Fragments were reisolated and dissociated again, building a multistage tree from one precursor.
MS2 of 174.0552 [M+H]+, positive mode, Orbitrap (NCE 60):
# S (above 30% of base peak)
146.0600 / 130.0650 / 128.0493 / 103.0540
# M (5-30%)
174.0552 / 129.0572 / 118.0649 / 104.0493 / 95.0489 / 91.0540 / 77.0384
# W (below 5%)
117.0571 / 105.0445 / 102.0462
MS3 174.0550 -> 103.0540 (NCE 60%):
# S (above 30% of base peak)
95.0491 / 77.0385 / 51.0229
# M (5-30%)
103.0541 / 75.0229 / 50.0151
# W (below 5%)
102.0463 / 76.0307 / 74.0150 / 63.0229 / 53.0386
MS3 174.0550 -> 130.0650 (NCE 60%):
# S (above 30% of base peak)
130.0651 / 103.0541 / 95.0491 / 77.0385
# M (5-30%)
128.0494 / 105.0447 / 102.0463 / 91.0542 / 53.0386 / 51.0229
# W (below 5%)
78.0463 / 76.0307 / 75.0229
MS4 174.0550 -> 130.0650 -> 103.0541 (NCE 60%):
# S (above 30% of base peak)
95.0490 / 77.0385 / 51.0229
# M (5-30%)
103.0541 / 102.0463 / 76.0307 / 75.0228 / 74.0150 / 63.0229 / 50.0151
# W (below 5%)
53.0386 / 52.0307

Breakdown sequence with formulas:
C10H8NO2+ -(CO2)-> C9H8N+ -(CHN)-> C8H7+
1. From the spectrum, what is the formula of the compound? C10H7NO2
2. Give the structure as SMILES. O=C(O)c1ccnc2ccccc12
3. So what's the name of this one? Quinoline-4-carboxylic acid
